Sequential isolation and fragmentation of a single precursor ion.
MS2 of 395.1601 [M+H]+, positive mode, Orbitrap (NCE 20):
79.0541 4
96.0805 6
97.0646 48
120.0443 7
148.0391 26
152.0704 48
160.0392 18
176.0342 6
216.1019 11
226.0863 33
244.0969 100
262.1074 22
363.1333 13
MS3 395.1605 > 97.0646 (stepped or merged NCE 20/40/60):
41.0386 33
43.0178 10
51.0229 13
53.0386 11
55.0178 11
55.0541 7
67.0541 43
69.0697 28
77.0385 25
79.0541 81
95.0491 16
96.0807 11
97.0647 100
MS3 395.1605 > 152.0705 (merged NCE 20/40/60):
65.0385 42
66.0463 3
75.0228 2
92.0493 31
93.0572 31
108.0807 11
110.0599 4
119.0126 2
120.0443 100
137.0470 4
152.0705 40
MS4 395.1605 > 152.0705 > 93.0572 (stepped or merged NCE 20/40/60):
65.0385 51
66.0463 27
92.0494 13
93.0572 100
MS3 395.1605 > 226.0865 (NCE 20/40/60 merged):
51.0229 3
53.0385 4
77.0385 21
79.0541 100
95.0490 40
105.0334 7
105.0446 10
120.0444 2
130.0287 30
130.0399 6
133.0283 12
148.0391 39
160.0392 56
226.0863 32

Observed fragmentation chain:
C22H23N2O5+ -(C16H14N2O4)-> C6H9O+
C22H23N2O5+ -(C14H13NO3)-> C8H10NO2+ -(C2H3O2)-> C6H7N+
C22H23N2O5+ -(C8H11NO3)-> C14H12NO2+
- What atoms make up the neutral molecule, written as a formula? C22H22N2O5
- Proposed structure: COC(=O)c1ccc(NC(=O)CCCCCN2C(=O)c3ccccc3C2=O)cc1
